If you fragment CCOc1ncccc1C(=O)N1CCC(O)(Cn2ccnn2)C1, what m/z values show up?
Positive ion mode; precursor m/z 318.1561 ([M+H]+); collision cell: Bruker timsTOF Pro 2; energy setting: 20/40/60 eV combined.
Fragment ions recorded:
150.056; I=100 "C8H8NO2+" / 122.025; I=98 "C6H4NO2+" / 318.156; I=36 "C15H20N5O3+" / 94.029; I=31 "C5H4NO+" / 290.125; I=8 "C13H16N5O3+" / 82.066; I=6 "C5H8N+" /
221.092; I=4 "C11H13N2O3+" / 124.040; I=4 "C6H6NO2+" / 139.051; I=4 / 98.072; I=3 "C4H8N3+" / 169.109; I=3 "C7H13N4O+" / 122.061; I=3 "C7H8NO+" /
80.050; I=2 "C5H6N+" / 163.051; I=2 "C8H7N2O2+" / 100.076; I=2 "C5H10NO+"
Ion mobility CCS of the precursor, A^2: 169.0
